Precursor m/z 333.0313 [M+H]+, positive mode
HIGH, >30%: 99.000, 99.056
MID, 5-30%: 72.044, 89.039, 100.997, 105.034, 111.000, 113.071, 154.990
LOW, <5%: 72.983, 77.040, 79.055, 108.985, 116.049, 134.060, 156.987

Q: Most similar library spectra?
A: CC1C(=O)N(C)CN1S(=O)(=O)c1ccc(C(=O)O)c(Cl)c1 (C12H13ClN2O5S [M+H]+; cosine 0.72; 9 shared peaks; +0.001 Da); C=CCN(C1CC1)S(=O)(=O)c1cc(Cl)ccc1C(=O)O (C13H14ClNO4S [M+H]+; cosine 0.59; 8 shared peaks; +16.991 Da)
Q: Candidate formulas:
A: C12H19Cl2FOS2 (+0.6 ppm), C12H13ClN2O5S (+2.0 ppm), C11H13N2O6PS (+2.5 ppm), C10H10Cl2F4N4 (+6.5 ppm), C8H14F5O4PS (-9.1 ppm); 116 CHNOPSFCl formulas within 10 ppm
Q: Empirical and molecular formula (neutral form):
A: C12H13ClN2O5S
Q: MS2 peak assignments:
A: 113.071 C5H9N2O+; 111.000 C6H4Cl+; 105.034 C7H5O+; 99.056 C4H7N2O+; 72.044 C3H6NO+
Q: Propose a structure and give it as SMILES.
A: CN1CN(S(=O)(=O)c2ccc(C(=O)O)cc2Cl)C(C)C1=O
Q: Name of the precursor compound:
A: 3-chloro-4-[(3,5-dimethyl-4-oxoimidazolidin-1-yl)sulfonyl]benzoic acid
Q: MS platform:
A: Bruker timsTOF Pro 2
Q: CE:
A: 60 eV
Q: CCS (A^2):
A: 173.7
